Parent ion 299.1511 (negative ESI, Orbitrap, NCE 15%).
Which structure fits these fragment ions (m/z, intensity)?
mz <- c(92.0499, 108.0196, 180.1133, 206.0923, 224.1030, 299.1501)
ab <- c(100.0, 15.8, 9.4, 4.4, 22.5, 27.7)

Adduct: [M-H]-
Candidate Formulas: C16H20N4O2 (-0.8 ppm), C8H22ClFN8O (-1.8 ppm), C9H20N10S (-3.1 ppm), C15H24O6 (+3.6 ppm); 15 CHNOPSFCl formulas within 5 ppm
Formula: C16H20N4O2
Fragments: 206.0923 C10H12N3O2-, 180.1133 C9H14N3O-, 108.0196 C4H2N3O-, 92.0499 C6H6N-
Smiles: O=C(Nc1ccccc1)Nc1cnn(CC2CCOCC2)c1
